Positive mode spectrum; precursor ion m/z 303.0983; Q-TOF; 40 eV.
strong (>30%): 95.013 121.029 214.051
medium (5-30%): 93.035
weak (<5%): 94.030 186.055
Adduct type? [M+H]+. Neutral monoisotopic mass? 302.0903. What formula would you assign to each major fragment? 214.051 C12H8NO3+, 186.055 C11H8NO2+, 95.013 C5H3O2+, 94.030 C5H4NO+. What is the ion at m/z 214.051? C12H8NO3+. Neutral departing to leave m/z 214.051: C3H7NO2. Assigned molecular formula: C15H14N2O5. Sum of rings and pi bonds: 10. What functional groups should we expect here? carboxylic acid; amide; benzene ring; furan. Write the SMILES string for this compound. O=C(O)CCNC(=O)c1ccc(NC(=O)c2ccco2)cc1.
